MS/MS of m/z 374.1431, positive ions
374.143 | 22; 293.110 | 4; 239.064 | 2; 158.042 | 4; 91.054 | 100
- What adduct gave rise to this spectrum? [M+H]+
- Formula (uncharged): C18H17F2N5O2
- Annotated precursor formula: C18H18F2N5O2+
- Ring/double-bond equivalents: 12
- Proposed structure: O=C(c1cccc(OCC(F)F)n1)N(Cc1ccccc1)Cc1c[nH]nn1
- Library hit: N-benzyl-6-(2,2-difluoroethoxy)-N-[(1H-1,2,3-triazol-4-yl)methyl]pyridine-2-carboxamide
- Instrument: Bruker timsTOF Pro 2
- Collision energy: stepped 20/40/60 eV
- CCS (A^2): 183.1
